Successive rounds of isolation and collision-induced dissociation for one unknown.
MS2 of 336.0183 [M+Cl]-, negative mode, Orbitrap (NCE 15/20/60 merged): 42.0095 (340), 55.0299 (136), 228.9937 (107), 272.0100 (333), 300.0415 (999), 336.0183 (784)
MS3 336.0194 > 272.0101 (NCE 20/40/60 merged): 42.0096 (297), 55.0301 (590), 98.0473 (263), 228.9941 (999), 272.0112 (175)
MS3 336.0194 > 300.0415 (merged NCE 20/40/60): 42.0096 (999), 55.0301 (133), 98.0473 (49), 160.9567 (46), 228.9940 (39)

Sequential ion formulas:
C11H13Cl3N5O- -(C2H5Cl)-> C9H8Cl2N5O-
C11H13Cl3N5O- -(ClH)-> C11H12Cl2N5O-
FORMULA	C11H13Cl2N5O
SMILES	Clc1cc(Cl)c(OCC)c(CNc2nnnn2C)c1
